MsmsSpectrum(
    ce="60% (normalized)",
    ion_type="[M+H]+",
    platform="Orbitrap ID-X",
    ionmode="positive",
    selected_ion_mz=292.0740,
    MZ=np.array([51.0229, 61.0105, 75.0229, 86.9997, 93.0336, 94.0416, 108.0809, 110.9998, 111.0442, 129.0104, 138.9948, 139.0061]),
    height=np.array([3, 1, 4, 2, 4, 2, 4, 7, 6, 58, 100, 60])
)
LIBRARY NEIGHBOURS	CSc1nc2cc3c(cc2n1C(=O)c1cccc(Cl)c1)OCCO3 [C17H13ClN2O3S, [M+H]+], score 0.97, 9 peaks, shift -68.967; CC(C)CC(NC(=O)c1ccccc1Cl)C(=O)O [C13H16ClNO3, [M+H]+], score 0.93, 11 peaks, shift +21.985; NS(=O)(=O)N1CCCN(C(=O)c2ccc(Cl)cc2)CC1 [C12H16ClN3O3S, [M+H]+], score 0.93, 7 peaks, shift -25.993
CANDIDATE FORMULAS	C8H13F4N3O2S (+0.9 ppm), C15H14ClNO3 (+1.7 ppm), C11H15F2N3S2 (-2.8 ppm), C7H12F3N3O6 (-3.8 ppm), C7H18ClN3O5S (+4.0 ppm); 23 CHNOPSFCl formulas within 5 ppm
FORMULA	C15H14ClNO3
CLASS	Organic oxygen compounds > Organooxygen compounds > Carbonyl compounds
GROUPS	carboxylic acid, ketone, benzene ring, aryl chloride
SMILES	Cc1cc(CC(=O)O)n(C)c1C(=O)c1ccc(Cl)cc1
NAME	zomepirac
